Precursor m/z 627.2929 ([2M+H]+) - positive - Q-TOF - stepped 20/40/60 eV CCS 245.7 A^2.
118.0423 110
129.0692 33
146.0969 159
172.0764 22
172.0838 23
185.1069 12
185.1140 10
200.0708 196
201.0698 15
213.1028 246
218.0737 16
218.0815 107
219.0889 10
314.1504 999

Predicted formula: C17H19N3O3
Suggested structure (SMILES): Cc1cc(C)n(Cc2ccc(C(=O)NC3(C(=O)O)CC3)cc2)n1
